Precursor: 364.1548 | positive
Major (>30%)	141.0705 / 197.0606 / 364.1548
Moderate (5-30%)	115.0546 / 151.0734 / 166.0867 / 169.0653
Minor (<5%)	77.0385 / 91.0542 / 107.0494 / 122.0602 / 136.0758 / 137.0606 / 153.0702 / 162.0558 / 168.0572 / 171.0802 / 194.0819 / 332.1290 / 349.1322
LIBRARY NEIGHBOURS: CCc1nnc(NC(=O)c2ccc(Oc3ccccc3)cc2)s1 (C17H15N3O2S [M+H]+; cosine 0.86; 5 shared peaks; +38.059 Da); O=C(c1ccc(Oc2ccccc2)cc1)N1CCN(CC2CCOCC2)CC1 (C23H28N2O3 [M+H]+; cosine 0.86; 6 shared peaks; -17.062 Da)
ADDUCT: [M+H]+
CANDIDATE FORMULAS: C22H21NO4 (+1.3 ppm), C20H23F2NOS (+1.9 ppm), C23H17N5 (-2.4 ppm), C12H23Cl2N9 (+6.0 ppm), C18H25N3OS2 (+10.0 ppm); 78 CHNOPSFCl formulas within 10 ppm
FORMULA: C22H21NO4
PRECURSOR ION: C22H22NO4+
FRAGMENTS: 197.0606 C13H9O2+; 169.0653 C12H9O+; 141.0705 C11H9+
SMILES: COc1cc(C)c(NC(=O)c2cccc(Oc3ccccc3)c2)cc1OC
NAME: N-(4,5-dimethoxy-2-methylphenyl)-3-phenoxybenzamide
INSTRUMENT: Bruker timsTOF Pro 2
COLLISION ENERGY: stepped 20/40/60 eV
CCS: 196.5
